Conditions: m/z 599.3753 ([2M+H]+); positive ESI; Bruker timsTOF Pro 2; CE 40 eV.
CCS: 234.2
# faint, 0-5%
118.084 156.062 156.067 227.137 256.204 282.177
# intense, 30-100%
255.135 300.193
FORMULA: C14H25N3O4
PRECURSOR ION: C28H51N6O8+
RDBE: 4
GROUPS: carboxylic acid; amide; lactam; tertiary amine
SMILES: O=C(O)CN(CCN(C)C)C(=O)C1CC(=O)N(C(C)C)C1
